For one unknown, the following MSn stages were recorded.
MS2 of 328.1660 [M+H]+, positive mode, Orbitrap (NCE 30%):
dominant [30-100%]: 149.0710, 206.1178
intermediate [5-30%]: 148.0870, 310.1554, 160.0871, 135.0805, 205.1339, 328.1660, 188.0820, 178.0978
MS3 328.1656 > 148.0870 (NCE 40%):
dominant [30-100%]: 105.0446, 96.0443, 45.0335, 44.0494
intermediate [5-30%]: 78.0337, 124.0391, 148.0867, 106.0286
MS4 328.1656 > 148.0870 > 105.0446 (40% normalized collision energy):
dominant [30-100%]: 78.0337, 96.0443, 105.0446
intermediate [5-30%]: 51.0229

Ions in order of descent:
C18H22N3O3+ -(C10H12O3)-> C8H10N3+ -(C2H5N)-> C6H5N2+
FORMULA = C18H21N3O3
SMILES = Cc1ccc(OCC(=O)NCCNC(=O)c2ccccn2)cc1C
NAME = N-(2-{[(3,4-dimethylphenoxy)acetyl]amino}ethyl)pyridine-2-carboxamide
